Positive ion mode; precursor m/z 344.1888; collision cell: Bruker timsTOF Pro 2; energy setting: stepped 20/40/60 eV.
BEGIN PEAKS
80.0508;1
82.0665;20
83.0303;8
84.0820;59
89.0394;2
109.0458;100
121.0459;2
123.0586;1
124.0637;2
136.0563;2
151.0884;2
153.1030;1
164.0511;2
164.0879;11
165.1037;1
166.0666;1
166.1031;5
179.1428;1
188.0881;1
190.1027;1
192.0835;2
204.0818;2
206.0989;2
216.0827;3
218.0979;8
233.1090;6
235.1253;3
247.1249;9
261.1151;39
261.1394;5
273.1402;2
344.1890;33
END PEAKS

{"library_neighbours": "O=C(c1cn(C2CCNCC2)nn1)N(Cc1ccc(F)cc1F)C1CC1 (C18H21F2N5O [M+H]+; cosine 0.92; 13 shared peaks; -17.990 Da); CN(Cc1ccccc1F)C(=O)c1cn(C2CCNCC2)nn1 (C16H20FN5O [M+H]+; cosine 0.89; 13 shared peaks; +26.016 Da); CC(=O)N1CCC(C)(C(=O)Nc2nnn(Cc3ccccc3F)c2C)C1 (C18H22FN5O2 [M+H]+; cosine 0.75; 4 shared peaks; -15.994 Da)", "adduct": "[M+H]+", "neutral_mass": "343.1808", "candidate_formulas": "C10H24ClF2N9 (+1.2 ppm), C18H22FN5O (+2.0 ppm), C19H31Cl2N (-5.3 ppm); 37 CHNOPSFCl formulas within 10 ppm", "formula": "C18H22FN5O", "groups": "amide, secondary amine, benzene ring, piperidine, aryl fluoride", "smiles": "O=C(c1cn(C2CCNCC2)nn1)N(Cc1ccccc1F)C1CC1"}
